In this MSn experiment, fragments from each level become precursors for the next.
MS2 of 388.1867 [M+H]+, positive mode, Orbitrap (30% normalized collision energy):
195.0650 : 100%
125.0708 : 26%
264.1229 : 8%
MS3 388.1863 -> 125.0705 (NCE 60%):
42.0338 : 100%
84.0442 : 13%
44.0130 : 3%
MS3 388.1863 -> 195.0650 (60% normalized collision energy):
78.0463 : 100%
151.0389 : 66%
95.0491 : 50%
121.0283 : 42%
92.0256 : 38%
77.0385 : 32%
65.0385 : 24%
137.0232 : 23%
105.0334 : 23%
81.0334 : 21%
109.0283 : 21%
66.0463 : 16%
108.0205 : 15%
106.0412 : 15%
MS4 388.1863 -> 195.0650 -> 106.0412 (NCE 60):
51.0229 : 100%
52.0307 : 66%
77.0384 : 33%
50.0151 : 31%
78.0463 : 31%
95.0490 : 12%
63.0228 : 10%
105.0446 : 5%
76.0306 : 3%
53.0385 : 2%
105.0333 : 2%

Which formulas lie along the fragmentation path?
C20H26N3O5+ -(C14H17NO4)-> C6H9N2O+
C20H26N3O5+ -(C10H15N3O)-> C10H11O4+ -(C3H5O3)-> C7H6O+
Candidate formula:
C20H25N3O5
Which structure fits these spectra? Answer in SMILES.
COc1ccc(C(=O)N2CCC(Oc3cc(C)nc(C)n3)C2)c(OC)c1OC
